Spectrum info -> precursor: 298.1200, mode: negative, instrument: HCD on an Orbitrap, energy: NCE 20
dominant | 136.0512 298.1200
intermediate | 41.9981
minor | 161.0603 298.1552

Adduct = [M-H]-
Formula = C16H17N3O3
Precursor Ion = C16H16N3O3-
Fragments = 136.0512 C6H6N3O-, 41.9981 CNO-
Smiles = Cc1cc(C(=O)NCC(Cc2ccccc2)C(=O)O)ncn1
